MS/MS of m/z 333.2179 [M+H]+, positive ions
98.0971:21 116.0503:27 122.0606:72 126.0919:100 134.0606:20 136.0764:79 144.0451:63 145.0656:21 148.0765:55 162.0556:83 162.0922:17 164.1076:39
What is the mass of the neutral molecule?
332.2100
Possible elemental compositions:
C19H28N2O3 (+1.9 ppm), C9H26F2N8O3 (+3.1 ppm), C16H32N2O3S (-8.2 ppm); 19 CHNOPSFCl formulas within 10 ppm
Formula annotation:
C19H28N2O3
Moieties:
amide, phenol, tertiary amine, benzene ring, morpholine
In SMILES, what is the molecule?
CC1CCN(C(=O)CCCCN2CCOCC2)c2c(O)cccc21
MS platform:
Bruker timsTOF Pro 2
Which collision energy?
60 eV
Collision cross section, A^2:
180.6
